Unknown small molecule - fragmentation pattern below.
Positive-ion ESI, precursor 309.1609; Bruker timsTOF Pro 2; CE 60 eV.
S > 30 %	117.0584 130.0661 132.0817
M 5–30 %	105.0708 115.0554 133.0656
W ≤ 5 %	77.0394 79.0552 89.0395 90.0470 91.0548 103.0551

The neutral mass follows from [M+H]+ as 309.1609 - 1.0073 = 308.1536 Da.
Mass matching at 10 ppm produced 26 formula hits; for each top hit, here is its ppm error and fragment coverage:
C16H21FN2O3 0.0 ppm, 100%
C19H20N2O2 +3.7 ppm, 100%
C16H24N2O2S -7.2 ppm, 100%
Candidate C19H20N2O2 preferred (+3.7 ppm, RDBE 11); candidates such as C16H21FN2O3 achieve the same coverage only with more heteroatom kinds.
Fragment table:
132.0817 C9H10N+, loss of C10H11NO2
130.0661 C9H8N+, loss of C10H13NO2
117.0584 C8H7N+, loss of C11H14NO2
115.0554 C9H7+, loss of C10H14N2O2
105.0708 C8H9+, loss of C11H12N2O2
We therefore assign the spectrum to O=C(NC1CCc2ncccc2C1)C1CCc2cccc(O)c21, a compound of formula C19H20N2O2.
